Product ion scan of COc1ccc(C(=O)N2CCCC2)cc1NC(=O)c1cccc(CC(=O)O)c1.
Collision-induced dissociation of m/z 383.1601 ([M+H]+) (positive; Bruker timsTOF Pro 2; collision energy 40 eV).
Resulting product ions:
77.0386:22 79.0543:41 89.0388:31 98.0603:47 117.0336:30 119.0493:50 135.0444:119 145.0291:116 150.0553:35 163.0399:999 240.1028:25 266.0817:72 268.0977:173 284.0929:326 294.0765:88 365.1501:37
Ion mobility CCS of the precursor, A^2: 197.6
